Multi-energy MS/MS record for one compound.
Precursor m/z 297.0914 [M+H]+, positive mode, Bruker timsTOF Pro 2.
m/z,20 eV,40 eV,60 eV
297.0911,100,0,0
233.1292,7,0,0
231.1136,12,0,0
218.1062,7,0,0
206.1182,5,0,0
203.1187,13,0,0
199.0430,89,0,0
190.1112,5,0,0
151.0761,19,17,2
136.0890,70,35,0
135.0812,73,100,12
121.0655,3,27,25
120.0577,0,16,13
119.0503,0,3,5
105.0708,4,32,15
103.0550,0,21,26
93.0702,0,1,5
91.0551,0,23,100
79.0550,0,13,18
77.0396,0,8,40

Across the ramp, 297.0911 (C13H17N2O4S+) is the base peak at the low end and 91.0551 (C7H7+) at the high end.
Fragments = 199.0430 C9H11O3S+; 136.0890 C9H12O+; 135.0812 C9H11O+; 121.0655 C8H9O+; 120.0577 C8H8O+; 105.0708 C8H9+; 103.0550 C8H7+; 91.0551 C7H7+
Formula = C13H16N2O4S
Smiles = COc1cc(C)c(S(=O)(=O)Nc2nocc2C)cc1C
